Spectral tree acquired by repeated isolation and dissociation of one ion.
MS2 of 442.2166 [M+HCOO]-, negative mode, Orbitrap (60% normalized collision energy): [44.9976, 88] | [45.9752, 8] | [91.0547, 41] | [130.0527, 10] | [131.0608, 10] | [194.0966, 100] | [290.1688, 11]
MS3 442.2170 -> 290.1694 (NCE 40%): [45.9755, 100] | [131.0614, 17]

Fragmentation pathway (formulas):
C24H32N3O3S- -(C8H8O3)-> C16H24N3S-
{"formula": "C23H31N3OS", "smiles": "CN(C)C1CCCCC1NC(=S)NC(c1ccccc1)C(O)c1ccccc1"}
